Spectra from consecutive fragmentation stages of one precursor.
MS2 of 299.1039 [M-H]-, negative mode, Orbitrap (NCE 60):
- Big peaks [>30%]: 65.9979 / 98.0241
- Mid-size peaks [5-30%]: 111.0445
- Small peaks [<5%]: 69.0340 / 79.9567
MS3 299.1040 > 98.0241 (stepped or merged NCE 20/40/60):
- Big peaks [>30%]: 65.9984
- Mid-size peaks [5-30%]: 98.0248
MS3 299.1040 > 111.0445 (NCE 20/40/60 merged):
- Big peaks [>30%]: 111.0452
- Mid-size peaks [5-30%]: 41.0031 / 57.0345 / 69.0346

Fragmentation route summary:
C16H15N2O4- -(C12H11NO2)-> C4H4NO2-
C16H15N2O4- -(C10H8N2O2)-> C6H7O2-
1. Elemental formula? C16H16N2O4
2. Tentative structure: COC(=O)C1=C(N)OC2=C(C(=O)CCC2)C1c1cccnc1
